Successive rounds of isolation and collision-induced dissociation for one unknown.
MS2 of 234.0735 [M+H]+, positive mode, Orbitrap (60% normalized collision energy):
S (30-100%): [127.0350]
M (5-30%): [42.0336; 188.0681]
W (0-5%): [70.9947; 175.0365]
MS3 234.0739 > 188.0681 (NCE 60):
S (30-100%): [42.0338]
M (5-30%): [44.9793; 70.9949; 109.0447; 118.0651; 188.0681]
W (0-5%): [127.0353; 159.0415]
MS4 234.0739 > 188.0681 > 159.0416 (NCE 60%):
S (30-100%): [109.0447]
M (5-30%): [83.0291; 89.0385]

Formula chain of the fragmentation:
C10H11F3NO2+ -(CH2O2)-> C9H9F3N+ -(CH3N)-> C8H6F3+
Q: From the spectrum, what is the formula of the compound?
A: C10H10F3NO2
Q: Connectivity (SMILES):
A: CNC(C(=O)O)c1ccc(C(F)(F)F)cc1
